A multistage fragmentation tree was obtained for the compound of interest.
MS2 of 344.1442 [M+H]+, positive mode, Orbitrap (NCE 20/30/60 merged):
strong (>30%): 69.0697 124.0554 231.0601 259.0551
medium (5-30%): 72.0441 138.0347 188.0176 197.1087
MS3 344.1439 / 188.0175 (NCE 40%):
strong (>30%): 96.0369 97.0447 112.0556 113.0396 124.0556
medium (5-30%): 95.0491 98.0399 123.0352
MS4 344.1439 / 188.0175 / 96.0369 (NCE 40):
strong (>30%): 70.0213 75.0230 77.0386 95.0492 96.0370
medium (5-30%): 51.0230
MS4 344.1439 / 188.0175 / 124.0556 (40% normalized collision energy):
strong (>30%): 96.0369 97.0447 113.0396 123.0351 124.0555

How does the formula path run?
C15H23FN3O3S+, minus C8H16N2O gives C7H7FNO2S+, minus CH2NO2S gives C6H5F+
C15H23FN3O3S+, minus C8H16N2O gives C7H7FNO2S+, minus O2S gives C7H7FN+
FORMULA: C15H22FN3O3S
SMILES: CC1CC(NS(=O)(=O)c2cc(F)ccc2NCC(=O)N(C)C)C1
